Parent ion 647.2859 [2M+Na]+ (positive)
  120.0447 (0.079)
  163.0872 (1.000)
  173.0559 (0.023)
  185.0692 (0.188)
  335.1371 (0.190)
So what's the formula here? C18H20N2O3
rdbe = 10
Proposed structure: Cc1ccc(C)c(C(=O)Nc2ccc(C(=O)NCCO)cc2)c1
Substance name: N-{4-[(2-hydroxyethyl)carbamoyl]phenyl}-2,5-dimethylbenzamide
Which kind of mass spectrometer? Bruker timsTOF Pro 2
CE: 60 eV
CCS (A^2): 260.5
